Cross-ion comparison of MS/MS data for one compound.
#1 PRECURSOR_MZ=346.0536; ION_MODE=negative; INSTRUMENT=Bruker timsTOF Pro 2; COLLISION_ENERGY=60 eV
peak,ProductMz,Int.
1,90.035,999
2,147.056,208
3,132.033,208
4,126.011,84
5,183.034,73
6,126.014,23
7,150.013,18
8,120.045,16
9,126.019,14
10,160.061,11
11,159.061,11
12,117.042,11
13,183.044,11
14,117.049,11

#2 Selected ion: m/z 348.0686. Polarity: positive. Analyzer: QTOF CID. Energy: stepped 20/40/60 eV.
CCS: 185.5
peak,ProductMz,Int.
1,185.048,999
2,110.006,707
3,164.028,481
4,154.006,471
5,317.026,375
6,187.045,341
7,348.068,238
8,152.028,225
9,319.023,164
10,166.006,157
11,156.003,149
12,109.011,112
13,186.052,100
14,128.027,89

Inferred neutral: 347.0609 from 346.0536 as [M-H]-; 347.0613 from 348.0686 as [M+H]+
FORMULA	C15H14ClN5OS
FRAGMENTS	from the [M-H]- precursor, 183.034 C8H8ClN2O-; 147.056 C8H7N2O-; 126.011 C6H5ClN-; 90.035 C6H4N-
SMILES	CNC(=O)c1ccc(NCc2nc(-c3cccs3)n[nH]2)cc1Cl
NAME	2-chloro-N-methyl-4-({[3-(thiophen-2-yl)-1H-1,2,4-triazol-5-yl]methyl}amino)benzamide
